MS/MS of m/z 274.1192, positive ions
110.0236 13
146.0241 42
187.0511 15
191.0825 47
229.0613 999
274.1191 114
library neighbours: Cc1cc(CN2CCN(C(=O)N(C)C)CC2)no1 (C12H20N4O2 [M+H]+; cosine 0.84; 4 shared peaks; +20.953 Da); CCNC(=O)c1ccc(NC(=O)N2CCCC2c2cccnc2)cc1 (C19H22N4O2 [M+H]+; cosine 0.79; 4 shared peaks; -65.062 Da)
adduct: [M+H]+
formula: C14H15N3O3
precursor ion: C14H16N3O3+
fragments: 229.0613 C12H9N2O3+, 191.0825 C10H11N2O2+, 146.0241 C8H4NO2+
neutral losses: C2H7N (dimethylamine or ethylamine) to 229.0613
rdbe: 9
groups: amide, benzene ring
smiles: Cc1cc(C(=O)Nc2cccc(C(=O)N(C)C)c2)no1
name: N-[3-(dimethylcarbamoyl)phenyl]-5-methyl-1,2-oxazole-3-carboxamide
instrument: Bruker timsTOF Pro 2
collision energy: 20 eV
ccs: 166.6
